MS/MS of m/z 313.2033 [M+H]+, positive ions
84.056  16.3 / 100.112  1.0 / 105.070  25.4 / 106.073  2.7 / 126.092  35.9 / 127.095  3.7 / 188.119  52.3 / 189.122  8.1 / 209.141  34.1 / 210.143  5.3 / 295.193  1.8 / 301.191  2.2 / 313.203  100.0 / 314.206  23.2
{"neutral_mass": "312.1950", "formula": "C18H24N4O", "fragments": "209.141 C10H17N4O+; 188.119 C11H14N3+; 126.092 C7H12NO+; 105.070 C8H9+; 84.056 C3H6N3+", "smiles": "CC(c1ccccc1)n1ccc(NC(=O)CC2CCCNC2)n1", "name": "N-[1-(1-phenylethyl)-1H-pyrazol-3-yl]-2-(piperidin-3-yl)acetamide", "instrument": "Bruker timsTOF Pro 2", "collision_energy": "20 eV", "ccs": "177.6"}
